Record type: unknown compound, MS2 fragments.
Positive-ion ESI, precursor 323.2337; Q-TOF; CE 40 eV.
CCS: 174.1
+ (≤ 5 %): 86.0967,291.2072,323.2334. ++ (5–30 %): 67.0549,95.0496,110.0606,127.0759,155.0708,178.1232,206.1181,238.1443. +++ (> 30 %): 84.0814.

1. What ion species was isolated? [M+H]+
2. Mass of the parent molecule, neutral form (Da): 322.2256
3. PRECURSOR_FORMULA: C18H31N2O3+
4. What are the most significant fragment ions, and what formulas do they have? 238.1443 C13H20NO3+, 178.1232 C11H16NO+, 84.0814 C5H10N+
5. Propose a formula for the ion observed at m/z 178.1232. C11H16NO+
6. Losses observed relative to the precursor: C5H11N (piperidine) to 238.1443
7. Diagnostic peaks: 84.0814 = tetrahydropyridinium (piperidine type)
8. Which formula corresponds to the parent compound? C18H30N2O3
9. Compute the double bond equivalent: 5
10. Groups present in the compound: ester; amide; methoxy; tertiary amine; piperidine
11. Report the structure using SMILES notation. C1CCN(C(=O)C2CCCC2C(=O)OC)CC1N1CCCCC1
